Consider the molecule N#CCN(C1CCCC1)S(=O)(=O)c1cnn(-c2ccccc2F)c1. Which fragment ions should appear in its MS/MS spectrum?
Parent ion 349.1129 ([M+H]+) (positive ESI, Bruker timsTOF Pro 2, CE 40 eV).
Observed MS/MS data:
122.0409:33.9 / 133.0457:8.8
161.0520:15.0 (C9H6FN2+) / 162.0592:13.9 (C6H12NO2S+)
225.0133:100.0 (C9H6FN2O2S+) / 227.0097:5.2
254.0398:6.2 (C10H9FN3O2S+)
Ion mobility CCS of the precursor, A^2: 178.7
